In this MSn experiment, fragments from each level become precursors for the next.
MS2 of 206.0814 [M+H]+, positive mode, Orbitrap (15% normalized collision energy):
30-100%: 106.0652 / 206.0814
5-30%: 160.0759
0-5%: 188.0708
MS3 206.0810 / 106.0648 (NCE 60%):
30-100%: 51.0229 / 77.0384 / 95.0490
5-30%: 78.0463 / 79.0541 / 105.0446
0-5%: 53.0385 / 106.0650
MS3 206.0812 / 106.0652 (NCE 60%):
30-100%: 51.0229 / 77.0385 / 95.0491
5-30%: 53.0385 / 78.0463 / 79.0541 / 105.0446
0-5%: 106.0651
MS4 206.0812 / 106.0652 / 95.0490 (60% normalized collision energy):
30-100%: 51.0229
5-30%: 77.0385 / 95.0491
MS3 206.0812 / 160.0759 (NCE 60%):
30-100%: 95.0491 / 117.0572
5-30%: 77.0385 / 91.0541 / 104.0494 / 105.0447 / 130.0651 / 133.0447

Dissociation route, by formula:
C11H12NO3+, minus C4H4O3 gives C7H8N+
C11H12NO3+, minus C4H4O3 gives C7H8N+
C11H12NO3+, minus CH2O2 gives C10H10NO+
1. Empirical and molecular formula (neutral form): C11H11NO3
2. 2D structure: O=C(O)C1CC(=O)N(c2ccccc2)C1
3. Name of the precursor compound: 5-oxo-1-phenylpyrrolidine-3-carboxylic acid
